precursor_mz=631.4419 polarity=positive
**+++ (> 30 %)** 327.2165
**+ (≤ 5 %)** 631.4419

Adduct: [2M+Na]+
Formula: C17H28N4O
Fragments: 327.2165 C17H28N4NaO+
Instrument: Bruker timsTOF Pro 2
Collision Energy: 20 eV
Ccs: 244.8
